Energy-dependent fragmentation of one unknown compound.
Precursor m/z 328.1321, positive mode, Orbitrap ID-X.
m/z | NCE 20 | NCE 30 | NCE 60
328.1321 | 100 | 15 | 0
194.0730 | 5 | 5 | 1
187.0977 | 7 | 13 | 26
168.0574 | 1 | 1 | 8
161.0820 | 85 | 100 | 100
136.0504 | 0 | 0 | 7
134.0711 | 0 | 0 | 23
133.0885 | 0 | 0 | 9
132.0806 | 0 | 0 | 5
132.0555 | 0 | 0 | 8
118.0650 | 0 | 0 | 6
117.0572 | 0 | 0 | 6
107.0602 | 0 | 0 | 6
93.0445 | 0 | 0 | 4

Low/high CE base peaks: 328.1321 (C17H19ClN5+) / 161.0820 (C8H9N4+).
Adduct	[M+H]+
Fragments	187.0977 C10H11N4+; 161.0820 C8H9N4+
Formula	C17H18ClN5
Smiles	Cc1ccc(Cl)cc1N1CCN(c2nccn3nccc23)CC1
